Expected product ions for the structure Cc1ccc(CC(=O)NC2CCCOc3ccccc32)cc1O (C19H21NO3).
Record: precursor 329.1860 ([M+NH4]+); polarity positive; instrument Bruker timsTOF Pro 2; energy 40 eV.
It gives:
mass=79.0549;height=4 = C6H7+
mass=103.0545;height=8 = C8H7+
mass=105.0705;height=21 = C8H9+
mass=120.0579;height=3 = C8H8O+
mass=135.0808;height=100 = C9H11O+
Collision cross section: 173.5
